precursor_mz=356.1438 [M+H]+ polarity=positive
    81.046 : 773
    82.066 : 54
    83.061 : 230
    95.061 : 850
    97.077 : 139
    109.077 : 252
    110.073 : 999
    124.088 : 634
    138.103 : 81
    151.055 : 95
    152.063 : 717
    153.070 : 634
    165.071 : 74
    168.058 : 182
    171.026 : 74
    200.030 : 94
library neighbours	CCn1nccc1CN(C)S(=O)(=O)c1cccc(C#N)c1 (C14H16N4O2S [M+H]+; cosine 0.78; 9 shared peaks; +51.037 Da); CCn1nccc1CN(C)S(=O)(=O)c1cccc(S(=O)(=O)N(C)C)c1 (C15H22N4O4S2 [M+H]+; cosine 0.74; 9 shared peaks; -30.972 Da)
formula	C19H21N3O2S
fragments	153.070 C12H9+, 152.063 C12H8+, 124.088 C6H10N3+, 95.061 C5H7N2+, 81.046 C4H5N2+
groups	sulfonamide; benzene ring; pyrazole
smiles	CCn1nccc1CN(C)S(=O)(=O)c1ccccc1-c1ccccc1
instrument	Bruker timsTOF Pro 2
collision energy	60 eV
ccs	178.7
